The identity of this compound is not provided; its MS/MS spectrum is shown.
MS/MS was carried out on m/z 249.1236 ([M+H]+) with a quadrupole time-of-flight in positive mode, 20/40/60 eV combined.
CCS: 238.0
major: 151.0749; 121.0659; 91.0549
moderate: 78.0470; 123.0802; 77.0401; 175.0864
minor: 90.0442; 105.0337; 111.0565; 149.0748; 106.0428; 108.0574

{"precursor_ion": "C13H17N2O3+", "formula": "C13H16N2O3", "groups": "methoxy; aniline nitrogen; benzene ring", "smiles": "COc1ccc(OC)c(CNc2cc(C)on2)c1"}
